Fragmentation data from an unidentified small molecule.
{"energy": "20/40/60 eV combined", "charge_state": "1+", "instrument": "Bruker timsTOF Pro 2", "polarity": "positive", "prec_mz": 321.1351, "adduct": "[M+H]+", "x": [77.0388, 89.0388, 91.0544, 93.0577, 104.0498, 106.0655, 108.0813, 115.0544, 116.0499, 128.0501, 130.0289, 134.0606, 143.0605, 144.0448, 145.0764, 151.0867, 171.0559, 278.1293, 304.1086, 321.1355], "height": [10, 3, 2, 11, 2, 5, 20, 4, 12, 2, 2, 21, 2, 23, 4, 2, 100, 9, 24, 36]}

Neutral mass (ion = [M+H]+): 321.1351 - 1.0073 = 320.1278 Da.
How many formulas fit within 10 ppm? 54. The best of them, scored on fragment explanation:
C9H18FN8O2P +1.2 ppm, 98%
C18H16N4O2 +1.6 ppm, 100%
C13H17ClN8 +4.2 ppm, 95%
Selected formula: C18H16N4O2 (error +1.6 ppm, RDBE 13).
What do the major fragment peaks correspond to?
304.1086 C18H14N3O2+, loss of ammonia (H3N)
171.0559 C10H7N2O+, loss of C8H10N2O
144.0448 C9H6NO+, loss of C9H11N3O
134.0606 C8H8NO+, loss of C10H9N3O
116.0499 C8H6N+, loss of C10H11N3O2
108.0813 C7H10N+, loss of C11H7N3O2
93.0577 C6H7N+, loss of C12H10N3O2
For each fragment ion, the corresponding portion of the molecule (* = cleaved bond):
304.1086 *C(=O)c1ccc(NC(=O)c2c[nH]nc2-c2ccccc2)cc1C
171.0559 *C(=O)c1c[nH]nc1-c1ccccc1
134.0606 *c1ccc(C(N)=O)c(C)c1
108.0813 *Nc1ccc(*)c(C)c1
Our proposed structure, Cc1cc(NC(=O)c2c[nH]nc2-c2ccccc2)ccc1C(N)=O, matches the formula C18H16N4O2.
